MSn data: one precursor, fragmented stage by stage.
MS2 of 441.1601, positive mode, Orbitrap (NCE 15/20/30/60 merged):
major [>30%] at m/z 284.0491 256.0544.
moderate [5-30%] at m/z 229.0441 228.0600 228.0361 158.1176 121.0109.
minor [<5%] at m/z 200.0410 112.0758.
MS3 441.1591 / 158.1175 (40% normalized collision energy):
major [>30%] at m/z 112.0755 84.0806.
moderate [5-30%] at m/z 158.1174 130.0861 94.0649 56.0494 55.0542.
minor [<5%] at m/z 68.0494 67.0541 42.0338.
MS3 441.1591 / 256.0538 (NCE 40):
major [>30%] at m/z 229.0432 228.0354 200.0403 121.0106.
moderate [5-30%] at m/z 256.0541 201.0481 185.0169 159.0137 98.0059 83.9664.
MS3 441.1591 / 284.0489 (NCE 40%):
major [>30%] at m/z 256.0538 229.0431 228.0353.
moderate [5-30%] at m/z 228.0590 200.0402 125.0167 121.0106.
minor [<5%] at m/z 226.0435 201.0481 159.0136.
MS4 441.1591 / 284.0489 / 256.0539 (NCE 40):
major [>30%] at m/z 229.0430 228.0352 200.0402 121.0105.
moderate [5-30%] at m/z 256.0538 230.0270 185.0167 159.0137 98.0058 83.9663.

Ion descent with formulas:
C22H25N4O4S+, minus C14H9N3O2S gives C8H16NO2+
C22H25N4O4S+, minus C9H15NO3 gives C13H10N3OS+
C22H25N4O4S+, minus C8H15NO2 gives C14H10N3O2S+, minus CO gives C13H10N3OS+
{"adduct": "[M+H]+", "formula": "C22H24N4O4S", "name": "ETHYL 1-(2-{7-METHYL-4-OXO-2-PHENYL-4H,5H-[1,3]THIAZOLO[4,5-D]PYRIDAZIN-5-YL}ACETYL)PIPERIDINE-4-CARBOXYLATE", "smiles": "CCOC(=O)C1CCN(C(=O)Cn2nc(C)c3sc(-c4ccccc4)nc3c2=O)CC1"}
